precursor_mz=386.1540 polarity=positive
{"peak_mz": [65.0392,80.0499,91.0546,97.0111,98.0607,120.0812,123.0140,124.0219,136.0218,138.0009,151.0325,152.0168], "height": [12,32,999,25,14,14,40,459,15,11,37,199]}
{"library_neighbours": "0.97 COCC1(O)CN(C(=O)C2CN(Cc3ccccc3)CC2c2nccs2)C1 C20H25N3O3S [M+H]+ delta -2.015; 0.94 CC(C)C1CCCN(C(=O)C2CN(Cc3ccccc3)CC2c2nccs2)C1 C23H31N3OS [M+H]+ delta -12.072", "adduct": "[M+H]+", "candidate_formulas": "C20H23N3O3S (+1.8 ppm), C17H30ClF2NS2 (-2.3 ppm), C8H23F4N9S2 (+3.4 ppm), C17H21F2N3O5 (+4.7 ppm); 104 CHNOPSFCl formulas within 10 ppm", "formula": "C20H23N3O3S", "smiles": "O=C(O)C1CCN(C(=O)C2CN(Cc3ccccc3)CC2c2nccs2)C1", "name": "rac-1-[(3R,4R)-1-benzyl-4-(1,3-thiazol-2-yl)pyrrolidine-3-carbonyl]pyrrolidine-3-carboxylic acid", "instrument": "Bruker timsTOF Pro 2", "collision_energy": "60 eV", "ccs": "190.5"}
